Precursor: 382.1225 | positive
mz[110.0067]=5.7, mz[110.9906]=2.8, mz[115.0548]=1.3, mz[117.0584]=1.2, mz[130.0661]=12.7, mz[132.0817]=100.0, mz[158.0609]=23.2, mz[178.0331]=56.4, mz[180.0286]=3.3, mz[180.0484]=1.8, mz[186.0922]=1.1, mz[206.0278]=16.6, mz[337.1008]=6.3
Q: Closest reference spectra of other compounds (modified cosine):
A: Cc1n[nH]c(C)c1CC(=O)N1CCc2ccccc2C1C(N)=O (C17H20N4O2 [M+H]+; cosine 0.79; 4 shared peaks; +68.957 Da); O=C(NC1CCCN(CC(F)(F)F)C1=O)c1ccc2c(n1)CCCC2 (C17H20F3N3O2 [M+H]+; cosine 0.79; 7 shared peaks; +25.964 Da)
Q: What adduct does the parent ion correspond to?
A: [M+H]+
Q: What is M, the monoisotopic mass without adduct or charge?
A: 381.1147
Q: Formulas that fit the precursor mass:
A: C20H19N3O3S (+1.3 ppm), C18H21FNO5P (+2.8 ppm), C12H23F4N3O2S2 (-4.1 ppm), C9H25ClFN7O2S2 (-8.3 ppm); 130 CHNOPSFCl formulas within 10 ppm
Q: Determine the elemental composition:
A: C20H19N3O3S
Q: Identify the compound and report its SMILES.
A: Cc1oc(-c2cccs2)nc1CC(=O)N1Cc2ccccc2CC1C(N)=O
Q: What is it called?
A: 2-{2-[5-methyl-2-(thiophen-2-yl)-1,3-oxazol-4-yl]acetyl}-1,2,3,4-tetrahydroisoquinoline-3-carboxamide
Q: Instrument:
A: Bruker timsTOF Pro 2
Q: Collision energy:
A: 40 eV
Q: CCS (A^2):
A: 181.5
